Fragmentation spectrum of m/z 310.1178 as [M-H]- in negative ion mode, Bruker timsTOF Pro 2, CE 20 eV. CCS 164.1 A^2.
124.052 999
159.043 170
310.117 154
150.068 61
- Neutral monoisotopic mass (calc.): 311.1245
- Formula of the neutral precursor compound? C15H16F3N3O
- Which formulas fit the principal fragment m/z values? 159.043 C8H6F3-, 150.068 C7H8N3O-, 124.052 C5H6N3O-
- Give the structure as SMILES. CC(Cc1ccccc1C(F)(F)F)NC(=O)Cc1ncc[nH]1
